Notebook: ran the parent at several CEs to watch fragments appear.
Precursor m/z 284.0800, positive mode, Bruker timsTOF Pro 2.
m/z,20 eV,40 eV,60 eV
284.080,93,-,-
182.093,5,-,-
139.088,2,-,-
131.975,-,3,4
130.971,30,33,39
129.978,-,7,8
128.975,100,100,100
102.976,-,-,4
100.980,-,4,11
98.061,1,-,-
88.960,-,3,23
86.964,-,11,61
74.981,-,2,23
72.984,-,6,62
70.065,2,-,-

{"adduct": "[M+H]+", "fragments": "128.975 C5H2ClO2+, 100.980 C4H2ClO+, 72.984 C3H2Cl+", "formula": "C12H14ClN3O3", "smiles": "CN1C(=O)NC2CN(C(=O)c3ccoc3Cl)CCC21"}
